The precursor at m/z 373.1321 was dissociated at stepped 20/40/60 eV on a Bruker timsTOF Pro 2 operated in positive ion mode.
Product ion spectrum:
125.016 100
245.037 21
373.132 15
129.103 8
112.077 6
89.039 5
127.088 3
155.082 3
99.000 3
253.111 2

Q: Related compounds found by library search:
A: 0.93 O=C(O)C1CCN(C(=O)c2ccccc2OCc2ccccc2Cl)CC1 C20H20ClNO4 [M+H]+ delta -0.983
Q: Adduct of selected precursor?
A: [M+H]+
Q: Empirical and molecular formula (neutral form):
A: C20H21ClN2O3
Q: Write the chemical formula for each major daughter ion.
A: 245.037 C14H10ClO2+; 129.103 C6H13N2O+; 127.088 C6H11N2O+; 125.016 C7H6Cl+; 112.077 C6H10NO+; 89.039 C7H5+
Q: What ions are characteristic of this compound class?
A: 125.016 = chlorobenzyl
Q: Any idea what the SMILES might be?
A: NC(=O)C1CCN(C(=O)c2ccccc2OCc2ccccc2Cl)CC1
